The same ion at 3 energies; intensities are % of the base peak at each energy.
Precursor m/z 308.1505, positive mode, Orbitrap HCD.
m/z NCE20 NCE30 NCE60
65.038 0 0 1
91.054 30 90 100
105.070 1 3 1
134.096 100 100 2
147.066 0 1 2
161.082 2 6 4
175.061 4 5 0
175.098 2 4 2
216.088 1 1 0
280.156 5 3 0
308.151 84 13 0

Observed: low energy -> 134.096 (C9H12N+) base peak; high energy -> 91.054 (C7H7+) base peak.
ADDUCT	[M+H]+
FORMULA	C17H17N5O
SMILES	O=C1CN(c2nccn3nccc23)CCN1Cc1ccccc1
NAME	1-benzyl-4-{pyrazolo[1,5-a]pyrazin-4-yl}piperazin-2-one
